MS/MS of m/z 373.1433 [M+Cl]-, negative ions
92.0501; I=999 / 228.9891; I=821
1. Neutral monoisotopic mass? 338.1743
2. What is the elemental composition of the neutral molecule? C19H22N4O2
3. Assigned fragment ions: 92.0501 C6H6N-
4. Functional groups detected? amide, urea, benzene ring, pyridine, pyrrolidine
5. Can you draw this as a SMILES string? CCNC(=O)c1ccc(NC(=O)N2CCCC2c2cccnc2)cc1
6. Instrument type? Orbitrap ID-X
7. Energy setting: NCE 60%
